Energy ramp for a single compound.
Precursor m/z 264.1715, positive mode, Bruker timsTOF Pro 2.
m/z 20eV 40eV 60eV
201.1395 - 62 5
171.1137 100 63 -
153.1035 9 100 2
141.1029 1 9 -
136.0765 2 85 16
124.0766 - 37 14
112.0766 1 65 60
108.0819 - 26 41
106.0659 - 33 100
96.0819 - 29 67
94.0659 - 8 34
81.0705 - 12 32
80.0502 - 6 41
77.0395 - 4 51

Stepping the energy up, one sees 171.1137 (C8H15N2O2+) lose its lead to 106.0659 (C7H8N+).
- Which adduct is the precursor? [M+H]+
- Annotate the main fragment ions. 201.1395 C13H17N2+, 171.1137 C8H15N2O2+, 153.1035 C8H13N2O+, 136.0765 C8H10NO+, 124.0766 C7H10NO+, 112.0766 C6H10NO+, 108.0819 C7H10N+, 106.0659 C7H8N+
- Molecular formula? C14H21N3O2
- Report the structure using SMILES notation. NC(=O)CC1(O)CCCN(CCc2ccncc2)C1
